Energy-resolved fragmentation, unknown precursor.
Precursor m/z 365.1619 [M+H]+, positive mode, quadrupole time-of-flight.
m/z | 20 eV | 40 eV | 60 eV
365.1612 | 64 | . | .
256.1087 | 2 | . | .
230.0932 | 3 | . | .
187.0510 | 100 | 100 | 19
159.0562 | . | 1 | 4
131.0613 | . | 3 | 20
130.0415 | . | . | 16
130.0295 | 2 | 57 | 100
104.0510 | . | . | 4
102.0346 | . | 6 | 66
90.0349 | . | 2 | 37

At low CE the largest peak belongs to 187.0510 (C10H7N2O2+); by high CE, 130.0295 (C8H4NO+) is largest.
Question: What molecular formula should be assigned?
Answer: C20H20N4O3
Question: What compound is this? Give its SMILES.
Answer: Cc1noc(-c2ccccc2C(=O)N2CCN(c3ccccc3O)CC2)n1
